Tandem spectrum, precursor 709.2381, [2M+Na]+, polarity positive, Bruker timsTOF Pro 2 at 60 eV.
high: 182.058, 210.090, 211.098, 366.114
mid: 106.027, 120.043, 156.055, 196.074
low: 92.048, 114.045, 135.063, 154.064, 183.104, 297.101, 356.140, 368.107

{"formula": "C19H21NO3S", "fragments": "366.114 C19H21NNaO3S+; 210.090 C12H13NNaO+; 182.058 C10H9NNaO+", "rdbe": "10", "smiles": "COc1cccc(S(=O)CC(=O)NC(c2ccccc2)C2CC2)c1"}
